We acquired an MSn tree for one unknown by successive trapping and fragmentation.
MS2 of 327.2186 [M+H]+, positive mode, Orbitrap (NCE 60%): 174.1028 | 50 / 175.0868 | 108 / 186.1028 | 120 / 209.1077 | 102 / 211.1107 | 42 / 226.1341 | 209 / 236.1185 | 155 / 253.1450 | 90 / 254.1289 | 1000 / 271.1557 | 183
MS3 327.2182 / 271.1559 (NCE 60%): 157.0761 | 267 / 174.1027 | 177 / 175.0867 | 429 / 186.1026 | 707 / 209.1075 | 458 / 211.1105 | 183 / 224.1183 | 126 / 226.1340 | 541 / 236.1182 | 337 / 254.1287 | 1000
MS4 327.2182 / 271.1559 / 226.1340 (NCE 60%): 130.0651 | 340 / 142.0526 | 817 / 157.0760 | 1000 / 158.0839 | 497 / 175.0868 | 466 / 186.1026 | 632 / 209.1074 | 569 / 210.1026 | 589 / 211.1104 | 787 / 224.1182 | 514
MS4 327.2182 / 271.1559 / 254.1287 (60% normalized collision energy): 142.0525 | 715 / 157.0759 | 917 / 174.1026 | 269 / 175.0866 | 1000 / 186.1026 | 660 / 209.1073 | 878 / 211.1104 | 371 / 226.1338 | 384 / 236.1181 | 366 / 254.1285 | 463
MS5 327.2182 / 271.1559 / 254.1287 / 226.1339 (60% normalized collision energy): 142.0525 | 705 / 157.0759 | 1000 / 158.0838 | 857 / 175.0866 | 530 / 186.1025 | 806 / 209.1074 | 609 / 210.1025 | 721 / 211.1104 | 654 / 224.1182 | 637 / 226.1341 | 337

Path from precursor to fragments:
C19H27N4O+, minus C4H8 gives C15H19N4O+, minus CH3NO gives C14H16N3+
C19H27N4O+, minus C4H8 gives C15H19N4O+, minus H3N gives C15H16N3O+, minus CO gives C14H16N3+
- Write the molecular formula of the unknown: C19H26N4O
- What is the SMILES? Cc1cc(C)c2ccc(N3CCC(C(=O)NC(C)(C)C)C3)nc2n1
- Best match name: N-tert-butyl-1-(5,7-dimethyl-1,8-naphthyridin-2-yl)pyrrolidine-3-carboxamide
